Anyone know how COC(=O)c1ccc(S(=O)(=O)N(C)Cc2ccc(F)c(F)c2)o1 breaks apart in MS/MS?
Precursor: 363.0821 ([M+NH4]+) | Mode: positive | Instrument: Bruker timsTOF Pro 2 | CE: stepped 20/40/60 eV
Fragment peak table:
<pre>
127.036|1.00 = C7H5F2+
139.039|0.07
221.042|0.05
222.074|0.02
250.068|0.02
253.068|0.25
264.084|0.03
282.094|0.14
</pre>
Collision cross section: 172.4
